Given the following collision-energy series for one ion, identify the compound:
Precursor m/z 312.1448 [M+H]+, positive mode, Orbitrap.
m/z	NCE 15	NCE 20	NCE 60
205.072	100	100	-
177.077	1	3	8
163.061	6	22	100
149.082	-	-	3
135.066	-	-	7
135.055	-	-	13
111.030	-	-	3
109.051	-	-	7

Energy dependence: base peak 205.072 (C9H9N4O2+) at low CE -> 163.061 (C7H7N4O+) at high CE.
Can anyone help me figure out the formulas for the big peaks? 205.072 C9H9N4O2+, 163.061 C7H7N4O+
Give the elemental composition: C16H17N5O2
Predicted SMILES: c1cc(C)ccc1NC(=O)CCc1c(C)nc2nc[nH]n2c1=O
